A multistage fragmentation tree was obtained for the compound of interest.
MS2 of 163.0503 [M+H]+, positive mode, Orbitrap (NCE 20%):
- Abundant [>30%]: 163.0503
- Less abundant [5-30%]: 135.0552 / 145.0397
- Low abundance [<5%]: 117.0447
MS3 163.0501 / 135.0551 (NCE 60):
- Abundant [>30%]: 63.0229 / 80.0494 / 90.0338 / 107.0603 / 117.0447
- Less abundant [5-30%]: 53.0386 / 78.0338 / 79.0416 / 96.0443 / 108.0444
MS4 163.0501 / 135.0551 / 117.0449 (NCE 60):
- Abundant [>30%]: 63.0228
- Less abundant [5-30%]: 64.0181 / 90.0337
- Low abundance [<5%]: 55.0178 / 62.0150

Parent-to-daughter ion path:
C8H7N2O2+, minus CO gives C7H7N2O+, minus H2O gives C7H5N2+
Formula	C8H6N2O2
Smiles	c1(C(=O)O)cc2cccn2cn1
